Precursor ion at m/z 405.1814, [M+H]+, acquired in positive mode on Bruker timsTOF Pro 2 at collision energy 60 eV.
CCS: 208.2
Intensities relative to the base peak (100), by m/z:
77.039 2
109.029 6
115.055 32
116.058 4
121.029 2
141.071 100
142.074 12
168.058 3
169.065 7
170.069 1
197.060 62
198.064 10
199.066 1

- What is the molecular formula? C24H24N2O4
- Structure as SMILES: Cc1occc1C(=O)NC1CCN(C(=O)c2ccc(Oc3ccccc3)cc2)CC1
